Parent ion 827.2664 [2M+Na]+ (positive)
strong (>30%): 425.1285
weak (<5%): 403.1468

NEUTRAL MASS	402.1380
FORMULA	C24H19FN2O3
INSTRUMENT	Bruker timsTOF Pro 2
COLLISION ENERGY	20 eV
CCS	272.1
